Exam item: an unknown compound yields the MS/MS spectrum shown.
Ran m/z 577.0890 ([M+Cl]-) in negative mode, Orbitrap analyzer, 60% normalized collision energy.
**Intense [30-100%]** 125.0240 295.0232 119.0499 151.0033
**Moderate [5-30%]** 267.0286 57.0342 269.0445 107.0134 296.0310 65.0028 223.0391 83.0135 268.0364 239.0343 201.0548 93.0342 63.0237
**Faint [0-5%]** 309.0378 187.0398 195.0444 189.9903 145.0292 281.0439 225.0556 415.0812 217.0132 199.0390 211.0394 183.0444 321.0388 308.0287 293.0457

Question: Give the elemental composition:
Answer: C30H22O10
Question: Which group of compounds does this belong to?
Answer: Biflavonoids and polyflavonoids
Question: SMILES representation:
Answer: O=C1CC(c2ccc(O)cc2)Oc2c1c(O)cc(O)c2C1C(=O)c2c(O)cc(O)cc2OC1c1ccc(O)cc1
